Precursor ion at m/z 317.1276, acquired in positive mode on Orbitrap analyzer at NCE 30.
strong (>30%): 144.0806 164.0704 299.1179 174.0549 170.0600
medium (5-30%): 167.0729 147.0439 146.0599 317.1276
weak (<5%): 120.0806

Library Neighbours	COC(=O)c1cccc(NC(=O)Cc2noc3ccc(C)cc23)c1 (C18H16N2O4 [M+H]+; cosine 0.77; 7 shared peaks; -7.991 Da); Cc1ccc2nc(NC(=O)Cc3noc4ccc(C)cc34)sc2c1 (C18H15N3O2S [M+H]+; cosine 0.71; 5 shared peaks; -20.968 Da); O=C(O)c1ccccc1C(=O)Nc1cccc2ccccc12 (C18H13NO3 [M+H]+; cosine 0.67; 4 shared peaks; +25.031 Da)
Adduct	[M+H]+
Formula	C20H16N2O2
Fragments	299.1179 C20H15N2O+; 174.0549 C10H8NO2+; 170.0600 C11H8NO+; 167.0729 C12H9N+; 146.0599 C9H8NO+; 144.0806 C10H10N+
Neutral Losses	H2O (water) to 299.1179
Rdbe	14
Smiles	Cc1ccc2onc(CC(=O)Nc3ccc4ccccc4c3)c2c1
